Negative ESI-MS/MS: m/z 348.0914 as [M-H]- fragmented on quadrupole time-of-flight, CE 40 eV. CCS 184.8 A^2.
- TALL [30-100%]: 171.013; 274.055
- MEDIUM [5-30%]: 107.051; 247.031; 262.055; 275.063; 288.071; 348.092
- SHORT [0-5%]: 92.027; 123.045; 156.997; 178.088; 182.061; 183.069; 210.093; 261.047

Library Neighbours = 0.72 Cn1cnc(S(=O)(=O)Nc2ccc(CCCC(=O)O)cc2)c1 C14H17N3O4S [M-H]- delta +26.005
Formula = C17H19NO5S
Fragments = 288.071 C15H14NO3S-, 275.063 C14H13NO3S-, 274.055 C14H12NO3S-, 262.055 C13H12NO3S-, 247.031 C12H9NO3S-, 171.013 C7H7O3S-, 107.051 C7H7O-, 92.027 C6H4O-
Smiles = COc1cccc(S(=O)(=O)Nc2ccc(CC(C)C(=O)O)cc2)c1
